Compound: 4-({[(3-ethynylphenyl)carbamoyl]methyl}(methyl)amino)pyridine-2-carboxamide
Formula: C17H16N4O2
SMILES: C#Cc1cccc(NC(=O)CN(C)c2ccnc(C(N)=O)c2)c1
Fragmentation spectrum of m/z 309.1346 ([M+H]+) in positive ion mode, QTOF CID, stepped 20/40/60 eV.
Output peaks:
309.135[1000],
264.113[441],
236.119[587],
235.110[115],
234.103[103],
221.093[163],
220.090[207],
219.089[70],
209.107[64],
208.100[104],
207.092[82],
194.084[152],
193.077[123],
164.083[275],
119.061[288]
CCS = 178.2
